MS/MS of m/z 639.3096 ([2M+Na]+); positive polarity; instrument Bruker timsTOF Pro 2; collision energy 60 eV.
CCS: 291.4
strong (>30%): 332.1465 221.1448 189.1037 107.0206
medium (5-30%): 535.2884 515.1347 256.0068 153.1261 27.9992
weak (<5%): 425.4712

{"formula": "C13H20N6O3", "smiles": "c1(Cn2cc(C(=O)NC(CO)C(C)(C)C)nn2)noc(C)n1"}
